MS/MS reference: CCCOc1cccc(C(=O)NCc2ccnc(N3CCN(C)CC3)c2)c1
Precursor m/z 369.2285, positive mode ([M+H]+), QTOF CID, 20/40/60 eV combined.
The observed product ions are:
- above 30% of base peak: 312.172 [C18H22N3O2+], 369.229 [C21H29N4O2+]
- 5-30%: 121.029 [C7H5O2+], 121.076 [C7H9N2+], 134.085 [C8H10N2+], 148.088 [C8H10N3+], 163.076 [C10H11O2+], 268.109 [C15H14N3O2+], 269.117 [C15H15N3O2+], 270.124 [C15H16N3O2+], 338.187 [C20H24N3O2+]
- below 5%: 174.104 [C10H12N3+]
CCS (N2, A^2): 202.2
